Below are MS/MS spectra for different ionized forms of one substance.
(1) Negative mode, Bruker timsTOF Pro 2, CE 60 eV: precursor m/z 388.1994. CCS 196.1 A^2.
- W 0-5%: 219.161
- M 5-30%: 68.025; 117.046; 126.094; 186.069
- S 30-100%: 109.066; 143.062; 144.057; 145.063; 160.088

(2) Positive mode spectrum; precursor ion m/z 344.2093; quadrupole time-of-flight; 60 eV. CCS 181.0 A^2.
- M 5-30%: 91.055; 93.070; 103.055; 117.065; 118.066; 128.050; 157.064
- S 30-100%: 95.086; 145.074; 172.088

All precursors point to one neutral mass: 343.2012 from 388.1994 as [M+HCOO]-; 343.2020 from 344.2093 as [M+H]+.
Elemental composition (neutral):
C18H25N5O2
Can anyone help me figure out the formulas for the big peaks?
from the [M+HCOO]- precursor, 186.069 C10H8N3O-, 144.057 C8H6N3-, 126.094 C7H12NO-, 109.066 C7H9O-, 68.025 C2H2N3-
Suggested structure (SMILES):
CC(NC(=O)NC1CCCCC1CO)c1cccc(-n2cncn2)c1
